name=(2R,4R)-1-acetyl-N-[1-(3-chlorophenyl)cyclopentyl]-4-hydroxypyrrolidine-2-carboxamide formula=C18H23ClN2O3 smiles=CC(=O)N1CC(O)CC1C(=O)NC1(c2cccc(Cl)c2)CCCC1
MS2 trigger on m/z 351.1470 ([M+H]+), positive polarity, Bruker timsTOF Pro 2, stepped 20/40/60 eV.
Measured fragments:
intermediate (5-30%) at m/z 184.075 219.153 251.173 289.145 [C17H22ClN2+].
dominant (above 30% of base peak) at m/z 118.041 125.017 141.011 252.127.
